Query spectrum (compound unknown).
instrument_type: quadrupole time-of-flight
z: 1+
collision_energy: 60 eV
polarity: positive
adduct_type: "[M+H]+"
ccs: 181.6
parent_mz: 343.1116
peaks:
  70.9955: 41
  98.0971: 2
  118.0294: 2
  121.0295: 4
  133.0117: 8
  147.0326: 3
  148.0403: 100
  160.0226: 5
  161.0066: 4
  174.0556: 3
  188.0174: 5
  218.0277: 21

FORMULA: C18H18N2O3S
SMILES: C=CCN(CC=C)C(=O)Cc1csc(-c2ccc3c(c2)OCO3)n1
